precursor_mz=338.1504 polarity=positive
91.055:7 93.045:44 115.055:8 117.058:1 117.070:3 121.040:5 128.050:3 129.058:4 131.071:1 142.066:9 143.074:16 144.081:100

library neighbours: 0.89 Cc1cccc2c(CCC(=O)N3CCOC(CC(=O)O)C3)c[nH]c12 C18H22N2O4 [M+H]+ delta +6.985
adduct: [M+H]+
formula: C19H19N3O3
precursor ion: C19H20N3O3+
fragments: 144.081 C10H10N+, 143.074 C10H9N+, 93.045 C5H5N2+
groups: ester; amide; benzene ring; pyridine; indole
smiles: CCOC(=O)c1ncccc1NC(=O)Cc1c[nH]c2c(C)cccc12
instrument: Bruker timsTOF Pro 2
collision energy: 60 eV
ccs: 176.0
